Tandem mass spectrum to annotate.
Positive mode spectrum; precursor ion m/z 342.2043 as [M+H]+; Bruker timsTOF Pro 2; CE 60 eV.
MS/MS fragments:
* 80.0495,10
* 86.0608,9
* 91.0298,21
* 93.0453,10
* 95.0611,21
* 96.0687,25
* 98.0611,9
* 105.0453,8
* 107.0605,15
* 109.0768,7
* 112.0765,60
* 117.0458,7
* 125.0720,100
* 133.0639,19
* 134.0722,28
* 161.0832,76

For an [M+H]+ ion, the uncharged species has mass 342.2043 - 1.0073 = 341.1970 Da.
My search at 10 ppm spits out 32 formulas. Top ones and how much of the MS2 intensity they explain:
C14H24FN7O2 -1.5 ppm, 100%
C17H23N7O +1.8 ppm, 100%
C15H28N5O2P -3.0 ppm, 100%
Parsimony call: C17H23N7O (+1.8 ppm, RDBE 10) beats C14H24FN7O2, which covers the fragments equally but needs more heteroatom kinds.
Formulas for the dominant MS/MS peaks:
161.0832 C8H9N4+, loss of C9H15N3O
134.0722 C7H8N3+, loss of C10H16N4O
125.0720 C6H9N2O+, loss of C11H15N5
112.0765 C6H10NO+, loss of C11H14N6
96.0687 C5H8N2+, loss of C12H16N5O
Pieces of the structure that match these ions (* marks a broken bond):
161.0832 *CNc1nnc(C)c(C)c1C#N
134.0722 *c1nnc(C)c(C)c1C#N
125.0720 *NCC1OCCN(C)C1*
112.0765 *CC1OCCN(C)C1*
Structure: Cc1nnc(NCC2OCCN(C)C2c2ccnn2C)c(C#N)c1C (C17H23N7O).
